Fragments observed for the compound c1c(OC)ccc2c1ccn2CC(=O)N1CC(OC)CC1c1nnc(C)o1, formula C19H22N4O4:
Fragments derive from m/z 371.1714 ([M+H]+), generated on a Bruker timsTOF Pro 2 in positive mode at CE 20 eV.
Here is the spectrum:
mass	Relative intensity
160.076	1.00
196.108	0.31
259.144	0.04
287.140	0.16
371.172	0.62
